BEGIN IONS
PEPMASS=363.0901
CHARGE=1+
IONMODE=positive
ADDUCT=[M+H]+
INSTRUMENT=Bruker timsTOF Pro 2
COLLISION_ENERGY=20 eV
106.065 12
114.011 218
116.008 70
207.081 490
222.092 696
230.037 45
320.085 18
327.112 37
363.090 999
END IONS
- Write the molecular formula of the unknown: C21H15ClN2O2
- Top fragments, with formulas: 222.092 C15H12NO+; 207.081 C15H11O+; 114.011 C5H5ClN+
- Known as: N-[(1-benzofuran-2-yl)(phenyl)methyl]-3-chloropyridine-4-carboxamide
- Canonical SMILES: c1ccccc1C(NC(=O)c1ccncc1Cl)c1cc2ccccc2o1
